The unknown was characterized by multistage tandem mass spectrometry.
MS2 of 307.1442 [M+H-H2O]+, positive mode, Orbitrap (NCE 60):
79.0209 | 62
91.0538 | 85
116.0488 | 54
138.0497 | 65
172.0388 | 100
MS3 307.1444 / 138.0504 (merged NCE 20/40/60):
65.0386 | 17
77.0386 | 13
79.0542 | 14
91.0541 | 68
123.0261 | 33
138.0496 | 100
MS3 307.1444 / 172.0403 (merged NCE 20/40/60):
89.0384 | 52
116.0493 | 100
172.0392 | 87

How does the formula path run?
C19H19N2O2+, minus C9H13N gives C10H6NO2+
1. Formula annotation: C19H20N2O3
2. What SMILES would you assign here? CCCCN1C(=O)C(O)(CC(=O)c2cccnc2)c2ccccc21
3. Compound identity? 1-butyl-3-hydroxy-3-[2-oxo-2-(pyridin-3-yl)ethyl]-1,3-dihydro-2H-indol-2-one
